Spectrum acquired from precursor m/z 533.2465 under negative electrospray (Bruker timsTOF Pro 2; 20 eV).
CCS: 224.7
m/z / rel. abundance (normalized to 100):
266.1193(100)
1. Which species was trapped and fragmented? [2M-H]-
2. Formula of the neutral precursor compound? C14H18FNO3
3. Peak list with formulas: 266.1193 C14H17FNO3-
